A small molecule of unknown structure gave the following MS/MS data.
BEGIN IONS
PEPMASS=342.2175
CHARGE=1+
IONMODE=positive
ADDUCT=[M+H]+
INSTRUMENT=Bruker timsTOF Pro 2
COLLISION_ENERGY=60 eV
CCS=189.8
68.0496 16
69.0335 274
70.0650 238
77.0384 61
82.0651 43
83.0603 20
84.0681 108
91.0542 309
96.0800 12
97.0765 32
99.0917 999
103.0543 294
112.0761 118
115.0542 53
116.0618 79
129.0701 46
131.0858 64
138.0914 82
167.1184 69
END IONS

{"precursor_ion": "C20H28N3O2+", "fragments": "138.0914 C8H12NO+; 112.0761 C6H10NO+; 103.0543 C8H7+; 99.0917 C5H11N2+; 91.0542 C7H7+; 84.0681 C4H8N2+; 70.0650 C4H8N+; 69.0335 C4H5O+", "diagnostic_ions": "77.0384 = phenyl", "formula": "C20H27N3O2", "smiles": "O=C(CN1CCN(C(=O)C2CC2)CC1)NCC1(c2ccccc2)CC1", "name": "2-(4-cyclopropanecarbonylpiperazin-1-yl)-N-[(1-phenylcyclopropyl)methyl]acetamide"}
